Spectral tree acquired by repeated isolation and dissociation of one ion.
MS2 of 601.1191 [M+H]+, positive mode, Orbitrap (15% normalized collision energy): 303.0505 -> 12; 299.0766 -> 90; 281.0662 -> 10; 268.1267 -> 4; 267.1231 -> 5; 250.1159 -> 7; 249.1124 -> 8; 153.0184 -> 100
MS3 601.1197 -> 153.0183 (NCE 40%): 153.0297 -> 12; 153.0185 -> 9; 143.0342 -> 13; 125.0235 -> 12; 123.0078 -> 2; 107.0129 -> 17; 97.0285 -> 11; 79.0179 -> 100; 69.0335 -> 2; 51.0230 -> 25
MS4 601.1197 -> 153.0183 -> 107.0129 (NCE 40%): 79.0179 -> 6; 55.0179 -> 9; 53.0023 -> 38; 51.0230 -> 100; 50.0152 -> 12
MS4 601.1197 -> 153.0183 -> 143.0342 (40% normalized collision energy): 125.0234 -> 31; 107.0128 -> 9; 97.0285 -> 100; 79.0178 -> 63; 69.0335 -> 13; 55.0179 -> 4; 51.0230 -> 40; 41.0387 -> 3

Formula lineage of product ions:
C28H25O15+ -(C21H20O11)-> C7H5O4+ -(CH2O2)-> C6H3O2+
1. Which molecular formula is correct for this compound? C28H24O15
2. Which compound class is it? Flavonoid glycosides
3. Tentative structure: CC1OC(Oc2c(-c3ccc(O)c(O)c3)oc3cc(O)cc(O)c3c2=O)C(O)C(OC(=O)c2cc(O)c(O)c(O)c2)C1O
4. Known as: 3''-Galloylquercitrin
